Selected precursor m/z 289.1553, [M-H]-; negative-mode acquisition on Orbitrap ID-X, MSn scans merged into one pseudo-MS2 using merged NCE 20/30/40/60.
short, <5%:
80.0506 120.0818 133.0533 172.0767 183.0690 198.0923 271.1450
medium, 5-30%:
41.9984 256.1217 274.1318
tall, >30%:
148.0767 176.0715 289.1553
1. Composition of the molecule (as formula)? C16H22N2O3
2. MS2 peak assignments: 274.1318 C15H18N2O3-, 256.1217 C15H16N2O2-, 176.0715 C10H10NO2-, 148.0767 C9H10NO-, 41.9984 CNO-
3. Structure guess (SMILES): Cc1c(OC)cc(C)c(NC(=O)C2CCCC(=O)N2)c1C
